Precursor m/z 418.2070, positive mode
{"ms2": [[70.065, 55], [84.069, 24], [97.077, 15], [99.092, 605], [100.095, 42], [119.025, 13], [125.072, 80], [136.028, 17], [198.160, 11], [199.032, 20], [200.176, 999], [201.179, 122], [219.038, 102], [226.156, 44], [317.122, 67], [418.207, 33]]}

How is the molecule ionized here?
[M+H]+
Candidate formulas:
C18H26F3N5O3 (+2.3 ppm), C17H28FN5O6 (-6.3 ppm), C18H32ClN5O2S (+7.7 ppm); 98 CHNOPSFCl formulas within 10 ppm
Anyone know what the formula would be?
C18H26F3N5O3
Assign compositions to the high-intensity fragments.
317.122 C13H16F3N4O2+; 219.038 C8H6F3N2O2+; 200.176 C10H22N3O+; 99.092 C5H11N2+; 70.065 C4H8N+
Propose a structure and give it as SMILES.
C(=O)(Nc1ccc(OCC(F)(F)F)nc1)N1CCN(CC(=O)NC(C)CC)CC1
Which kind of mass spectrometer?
Bruker timsTOF Pro 2
Which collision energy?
20/40/60 eV combined
CCS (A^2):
206.6
